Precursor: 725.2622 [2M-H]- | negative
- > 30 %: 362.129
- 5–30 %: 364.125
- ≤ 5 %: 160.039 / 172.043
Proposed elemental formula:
C18H22ClN3O3
Which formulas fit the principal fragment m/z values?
362.129 C18H21ClN3O3-
Which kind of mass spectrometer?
Bruker timsTOF Pro 2
CE:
20/40/60 eV combined
Collision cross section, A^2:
252.2
